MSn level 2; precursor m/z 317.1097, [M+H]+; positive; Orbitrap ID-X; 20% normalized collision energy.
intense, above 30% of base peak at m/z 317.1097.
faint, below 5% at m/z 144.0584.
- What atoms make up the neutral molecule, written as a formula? C12H20N4O2S2
- Resolved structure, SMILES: O=S(=O)(C1CC1)N1CCN(c2nnc(C(C)C)s2)CC1
